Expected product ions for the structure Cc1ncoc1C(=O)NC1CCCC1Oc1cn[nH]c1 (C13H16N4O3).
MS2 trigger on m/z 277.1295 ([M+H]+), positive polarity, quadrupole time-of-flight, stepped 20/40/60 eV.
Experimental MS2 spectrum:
mz,Abund
82.0288,38
84.0810,3
85.0397,5
110.0237,100
127.0508,25
193.0975,77
277.1300,13
CCS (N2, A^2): 167.8
